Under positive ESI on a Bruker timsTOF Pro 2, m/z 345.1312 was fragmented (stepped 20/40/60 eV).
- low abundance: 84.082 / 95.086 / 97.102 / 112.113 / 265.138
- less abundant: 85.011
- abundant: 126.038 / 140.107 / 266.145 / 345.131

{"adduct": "[M+H]+", "formula": "C15H24N2O3S2", "smiles": "Cc1nc(CS(C)(=O)=O)sc1CC(=O)N1CCCCCCC1"}
